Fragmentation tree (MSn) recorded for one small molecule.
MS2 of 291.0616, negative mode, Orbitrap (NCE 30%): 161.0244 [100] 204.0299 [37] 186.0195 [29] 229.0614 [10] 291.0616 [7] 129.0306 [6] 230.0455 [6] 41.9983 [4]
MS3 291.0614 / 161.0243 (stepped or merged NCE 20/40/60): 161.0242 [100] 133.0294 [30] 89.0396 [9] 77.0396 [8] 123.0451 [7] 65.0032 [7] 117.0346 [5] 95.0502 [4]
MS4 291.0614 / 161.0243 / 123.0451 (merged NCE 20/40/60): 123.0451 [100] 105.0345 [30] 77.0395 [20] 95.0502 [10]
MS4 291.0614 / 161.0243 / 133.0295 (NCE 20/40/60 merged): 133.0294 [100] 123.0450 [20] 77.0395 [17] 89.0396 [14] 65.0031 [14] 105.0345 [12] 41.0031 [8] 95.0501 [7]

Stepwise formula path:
C13H11N2O6-, minus C4H6N2O3 gives C9H5O3-, minus CO gives C8H5O2-
1. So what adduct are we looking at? [M-H]-
2. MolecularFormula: C13H12N2O6
3. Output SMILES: NC(CNC(=O)c1cc2ccc(O)cc2oc1=O)C(=O)O
4. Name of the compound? HADA
